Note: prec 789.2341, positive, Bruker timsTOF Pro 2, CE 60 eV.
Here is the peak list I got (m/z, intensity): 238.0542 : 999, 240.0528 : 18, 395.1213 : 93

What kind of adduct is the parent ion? [2M+H]+. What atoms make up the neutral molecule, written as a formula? C17H22N4O3S2. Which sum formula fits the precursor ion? C34H45N8O6S4+.
